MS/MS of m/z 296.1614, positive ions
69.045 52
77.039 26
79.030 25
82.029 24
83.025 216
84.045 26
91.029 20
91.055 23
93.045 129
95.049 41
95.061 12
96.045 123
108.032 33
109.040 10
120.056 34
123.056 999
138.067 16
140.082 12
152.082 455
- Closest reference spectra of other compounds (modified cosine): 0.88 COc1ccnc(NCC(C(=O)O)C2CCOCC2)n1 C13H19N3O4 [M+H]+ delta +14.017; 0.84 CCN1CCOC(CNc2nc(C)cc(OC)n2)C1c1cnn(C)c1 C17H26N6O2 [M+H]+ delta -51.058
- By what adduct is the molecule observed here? [M+H]+
- Neutral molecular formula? C14H21N3O4
- Can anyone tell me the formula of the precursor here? C14H22N3O4+
- Write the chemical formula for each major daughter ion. 152.082 C7H10N3O+, 123.056 C6H7N2O+, 120.056 C6H6N3+, 108.032 C5H4N2O+, 96.045 C5H6NO+, 95.049 C6H7O+, 93.045 C5H5N2+
- Proposed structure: C(=O)(O)C(CNc1nc(C)cc(OC)n1)C1CCOCC1
- MS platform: Bruker timsTOF Pro 2
- CE: 60 eV
- CCS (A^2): 168.0
